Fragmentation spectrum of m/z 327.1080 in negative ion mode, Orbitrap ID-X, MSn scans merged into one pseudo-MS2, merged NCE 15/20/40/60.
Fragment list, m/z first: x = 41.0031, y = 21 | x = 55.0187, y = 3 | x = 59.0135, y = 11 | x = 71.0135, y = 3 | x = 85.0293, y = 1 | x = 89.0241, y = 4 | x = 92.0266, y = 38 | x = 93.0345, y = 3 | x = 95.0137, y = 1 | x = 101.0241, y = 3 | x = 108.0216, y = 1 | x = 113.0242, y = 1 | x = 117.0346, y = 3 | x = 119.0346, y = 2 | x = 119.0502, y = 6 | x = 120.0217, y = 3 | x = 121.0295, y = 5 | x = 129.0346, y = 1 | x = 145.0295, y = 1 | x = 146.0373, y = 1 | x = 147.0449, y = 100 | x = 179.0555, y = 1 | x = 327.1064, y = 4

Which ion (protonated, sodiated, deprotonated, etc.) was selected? [M-H]-
Determine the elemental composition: C15H20O8
Structural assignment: O=C(CCOC1OC(CO)C(O)C(O)C1O)c1ccc(O)cc1
